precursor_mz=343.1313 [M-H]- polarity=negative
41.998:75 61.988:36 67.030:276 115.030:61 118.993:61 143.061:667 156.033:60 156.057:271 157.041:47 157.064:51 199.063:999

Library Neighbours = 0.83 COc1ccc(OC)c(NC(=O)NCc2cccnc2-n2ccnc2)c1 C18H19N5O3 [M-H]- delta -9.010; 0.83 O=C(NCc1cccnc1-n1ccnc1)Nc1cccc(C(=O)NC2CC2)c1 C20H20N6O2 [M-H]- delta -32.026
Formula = C19H16N6O
Rdbe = 15
Smiles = c1(-n2ccnc2)ccc(C(=O)Nc2cccc(-c3n[nH]c(C)n3)c2)cc1
Instrument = Orbitrap ID-X
Collision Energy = NCE 60%
